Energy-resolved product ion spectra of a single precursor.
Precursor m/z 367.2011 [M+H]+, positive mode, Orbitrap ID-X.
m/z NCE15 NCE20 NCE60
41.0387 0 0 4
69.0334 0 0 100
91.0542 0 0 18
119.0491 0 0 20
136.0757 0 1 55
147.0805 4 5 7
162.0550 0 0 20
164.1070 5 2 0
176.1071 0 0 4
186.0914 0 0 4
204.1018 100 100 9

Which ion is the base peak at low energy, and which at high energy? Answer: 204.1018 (C12H14NO2+) and 69.0334 (C4H5O+), respectively.
Q: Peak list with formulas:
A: 204.1018 C12H14NO2+, 162.0550 C9H8NO2+, 136.0757 C8H10NO+, 119.0491 C8H7O+, 91.0542 C7H7+, 69.0334 C4H5O+
Q: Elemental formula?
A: C22H26N2O3
Q: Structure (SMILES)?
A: C1(CC)Oc2cc(C(C)NCCc3ccc4c(c3)CCO4)ccc2NC1=O
